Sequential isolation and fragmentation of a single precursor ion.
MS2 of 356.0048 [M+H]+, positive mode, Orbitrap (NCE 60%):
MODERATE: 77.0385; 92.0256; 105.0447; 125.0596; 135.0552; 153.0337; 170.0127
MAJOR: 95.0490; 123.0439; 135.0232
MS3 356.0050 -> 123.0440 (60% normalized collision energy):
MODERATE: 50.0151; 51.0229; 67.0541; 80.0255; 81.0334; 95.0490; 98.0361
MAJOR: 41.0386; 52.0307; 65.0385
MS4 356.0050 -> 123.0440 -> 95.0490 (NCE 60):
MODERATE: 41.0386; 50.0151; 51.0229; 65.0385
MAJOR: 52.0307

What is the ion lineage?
C14H16BrNO3P+ -(C7H9BrNOP)-> C7H7O2+ -(CO)-> C6H7O+
Q: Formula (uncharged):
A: C14H15BrNO3P
Q: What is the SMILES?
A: COc1ccc(OP(C)(=O)Nc2cccc(Br)c2)cc1
